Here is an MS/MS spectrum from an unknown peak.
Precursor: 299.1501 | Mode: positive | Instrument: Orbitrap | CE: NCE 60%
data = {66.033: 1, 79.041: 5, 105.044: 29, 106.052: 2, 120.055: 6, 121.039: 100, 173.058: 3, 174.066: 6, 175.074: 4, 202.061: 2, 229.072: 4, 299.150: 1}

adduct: [M+H]+
neutral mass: 298.1430
precursor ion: C16H19N4O2+
fragments: 174.066 C9H8N3O+; 120.055 C6H6N3+; 79.041 C5H5N+
formula: C16H18N4O2
rdbe: 10
groups: lactam, pyridine
smiles: O=C1NCCC1(c1nc(-c2ccncc2)no1)C1CCCC1
